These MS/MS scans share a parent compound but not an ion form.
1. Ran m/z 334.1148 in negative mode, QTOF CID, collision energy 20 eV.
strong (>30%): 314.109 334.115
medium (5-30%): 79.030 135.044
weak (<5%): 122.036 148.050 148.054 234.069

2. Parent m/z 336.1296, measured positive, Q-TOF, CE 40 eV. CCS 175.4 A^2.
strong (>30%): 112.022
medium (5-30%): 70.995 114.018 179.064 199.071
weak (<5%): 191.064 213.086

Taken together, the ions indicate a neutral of 335.1221 from 334.1148 as [M-H]-; 335.1223 from 336.1296 as [M+H]+.
Formula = C15H18FN5OS
Fragments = from the [M-H]- precursor, 314.109 C15H16N5OS-; 234.069 C11H12N3OS-; 135.044 C6H5N3O-; 79.030 C4H3N2-
Smiles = Cc1nc(CN2CC(F)CC2CNC(=O)c2ccnnc2)cs1
